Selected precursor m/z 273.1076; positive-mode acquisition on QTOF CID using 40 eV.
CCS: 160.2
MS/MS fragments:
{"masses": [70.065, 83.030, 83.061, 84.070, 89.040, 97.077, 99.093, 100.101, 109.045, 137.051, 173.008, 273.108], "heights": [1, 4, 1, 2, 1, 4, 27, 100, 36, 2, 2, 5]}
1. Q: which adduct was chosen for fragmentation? [M+H]+
2. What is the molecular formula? C12H17FN2O2S
3. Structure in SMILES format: Cc1cc(S(=O)(=O)N2CCN(C)CC2)ccc1F
